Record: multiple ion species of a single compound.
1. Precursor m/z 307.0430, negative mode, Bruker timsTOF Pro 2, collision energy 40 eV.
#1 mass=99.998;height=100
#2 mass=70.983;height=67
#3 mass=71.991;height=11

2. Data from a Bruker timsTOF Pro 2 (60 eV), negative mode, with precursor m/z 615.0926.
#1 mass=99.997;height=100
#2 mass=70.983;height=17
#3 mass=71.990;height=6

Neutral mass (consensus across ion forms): 308.0503 from 307.0430 as [M-H]-; 308.0499 from 615.0926 as [2M-H]-
{"formula": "C13H13ClN4OS", "fragments": "from the [M-H]- precursor, 99.998 C2H2N3S-", "smiles": "O=C(Nc1cnns1)NC1(c2ccc(Cl)cc2)CCC1"}
